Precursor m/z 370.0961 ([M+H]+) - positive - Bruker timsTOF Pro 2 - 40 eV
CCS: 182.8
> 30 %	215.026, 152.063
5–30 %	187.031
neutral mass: 369.0880
candidate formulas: C11H18Cl2FN7O2 (+1.4 ppm), C19H16ClN3O3 (+2.2 ppm), C14H17Cl2N7O (+4.5 ppm), C15H12FN9S (-8.7 ppm); 130 CHNOPSFCl formulas within 10 ppm
formula: C19H16ClN3O3
precursor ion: C19H17ClN3O3+
fragments: 215.026 C13H8ClO+; 187.031 C12H8Cl+; 152.063 C12H8+
groups: amide, benzene ring, morpholine, aryl chloride
smiles: O=C(c1cc(-c2ccccc2)ccc1Cl)N1CCOC(c2ncon2)C1
